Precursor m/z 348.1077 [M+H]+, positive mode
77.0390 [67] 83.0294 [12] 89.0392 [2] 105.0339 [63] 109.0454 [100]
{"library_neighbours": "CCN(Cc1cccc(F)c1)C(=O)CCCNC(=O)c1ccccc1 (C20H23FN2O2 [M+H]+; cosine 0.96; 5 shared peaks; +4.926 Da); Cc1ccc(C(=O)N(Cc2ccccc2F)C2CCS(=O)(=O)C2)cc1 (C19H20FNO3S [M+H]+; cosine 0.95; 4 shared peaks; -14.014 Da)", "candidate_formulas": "C14H17F3N3O2P (-1.8 ppm), C12H20F3NO5S (-2.9 ppm), C18H18FNO3S (+3.7 ppm), C12H27Cl2N3S2 (-5.5 ppm); 79 CHNOPSFCl formulas within 10 ppm", "formula": "C18H18FNO3S", "fragments": "109.0454 C7H6F+, 105.0339 C7H5O+, 77.0390 C6H5+", "diagnostic_ions": "109.0454 = fluorobenzyl; 105.0339 = benzoyl; 77.0390 = phenyl", "smiles": "O=C(c1ccccc1)N(Cc1ccccc1F)C1CCS(=O)(=O)C1", "instrument": "Bruker timsTOF Pro 2", "collision_energy": "60 eV"}
